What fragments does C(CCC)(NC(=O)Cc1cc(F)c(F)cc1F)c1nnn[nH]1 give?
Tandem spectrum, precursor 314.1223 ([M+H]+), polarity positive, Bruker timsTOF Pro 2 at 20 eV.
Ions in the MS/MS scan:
{82.065, 2} = C5H8N+, {97.075, 3}, {125.083, 17}, {142.109, 100} = C5H12N5+, {145.027, 18} = C7H4F3+, {190.045, 2}, {190.049, 5} = C8H7F3NO+, {314.128, 7}
Ion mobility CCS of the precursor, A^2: 166.3
